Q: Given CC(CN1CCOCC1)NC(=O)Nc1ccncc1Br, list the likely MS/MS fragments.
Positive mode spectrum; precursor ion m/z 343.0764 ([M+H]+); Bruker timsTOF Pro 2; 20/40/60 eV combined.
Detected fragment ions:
SHORT (below 5%): m/z 91.029, 120.032
MEDIUM (5-30%): m/z 119.024, 171.114, 172.971, 198.951
TALL (above 30% of base peak): m/z 128.108, 145.134, 256.009, 343.077
Ion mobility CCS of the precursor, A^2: 170.7
